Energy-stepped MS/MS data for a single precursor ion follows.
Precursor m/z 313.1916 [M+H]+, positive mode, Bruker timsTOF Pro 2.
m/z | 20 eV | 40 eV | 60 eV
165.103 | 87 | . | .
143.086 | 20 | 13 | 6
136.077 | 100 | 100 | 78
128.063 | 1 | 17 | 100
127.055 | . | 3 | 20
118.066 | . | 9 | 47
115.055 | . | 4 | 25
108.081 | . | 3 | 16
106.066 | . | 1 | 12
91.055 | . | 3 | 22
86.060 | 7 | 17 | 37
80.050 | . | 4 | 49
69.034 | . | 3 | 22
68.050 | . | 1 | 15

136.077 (C8H10NO+) dominates at low energy and 128.063 (C10H8+) at high energy.
{"formula": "C19H24N2O2", "smiles": "O=C(CCCn1cccc1)NCC1CCOC1c1ccccc1", "name": "N-{[(2S,3R)-2-phenyloxolan-3-yl]methyl}-4-(1H-pyrrol-1-yl)butanamide"}
